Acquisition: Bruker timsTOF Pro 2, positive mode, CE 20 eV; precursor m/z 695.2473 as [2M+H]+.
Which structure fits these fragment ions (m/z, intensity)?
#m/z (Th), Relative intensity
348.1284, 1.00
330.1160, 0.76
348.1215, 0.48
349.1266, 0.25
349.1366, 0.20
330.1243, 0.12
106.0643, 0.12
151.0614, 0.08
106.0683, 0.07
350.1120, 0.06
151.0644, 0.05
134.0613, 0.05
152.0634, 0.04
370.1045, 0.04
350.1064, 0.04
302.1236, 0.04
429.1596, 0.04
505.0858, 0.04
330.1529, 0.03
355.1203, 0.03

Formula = C18H21NO4S
Smiles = CC(C)(C)c1ccccc1S(=O)(=O)Nc1cccc(CC(=O)O)c1
